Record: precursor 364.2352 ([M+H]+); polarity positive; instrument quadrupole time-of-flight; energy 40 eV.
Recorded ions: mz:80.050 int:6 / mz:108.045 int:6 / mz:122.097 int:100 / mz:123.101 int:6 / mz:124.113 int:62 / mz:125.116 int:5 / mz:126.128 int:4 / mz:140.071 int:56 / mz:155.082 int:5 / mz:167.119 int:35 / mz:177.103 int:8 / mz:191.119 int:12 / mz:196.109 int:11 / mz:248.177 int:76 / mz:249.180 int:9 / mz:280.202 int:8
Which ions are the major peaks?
248.177 C14H22N3O+; 124.113 C8H14N+; 122.097 C8H12N+
Give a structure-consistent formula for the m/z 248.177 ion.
C14H22N3O+
Proposed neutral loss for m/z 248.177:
C4H8N2O2
Molecular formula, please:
C18H29N5O3
Hydrogen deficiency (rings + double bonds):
7
Q: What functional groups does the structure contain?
amide; methoxy; tertiary amine; piperidine; pyrrolidine
Enter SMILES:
COC1CC(c2nc(C)no2)N(CC(=O)NC2CCN(C3CC3)CC2)C1
